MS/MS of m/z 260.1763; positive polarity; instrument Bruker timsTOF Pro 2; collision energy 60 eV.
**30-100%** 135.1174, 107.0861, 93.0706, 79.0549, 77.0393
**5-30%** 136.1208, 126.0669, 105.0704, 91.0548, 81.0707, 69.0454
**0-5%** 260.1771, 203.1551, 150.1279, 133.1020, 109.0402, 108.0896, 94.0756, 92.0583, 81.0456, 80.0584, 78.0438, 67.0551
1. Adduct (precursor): [M+H]+
2. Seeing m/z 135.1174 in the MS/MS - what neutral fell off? C5H7N3O
3. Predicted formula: C15H21N3O
4. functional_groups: amide, imidazole
5. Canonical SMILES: O=C(Cn1ccnc1)NC12CC3CC(CC(C3)C1)C2
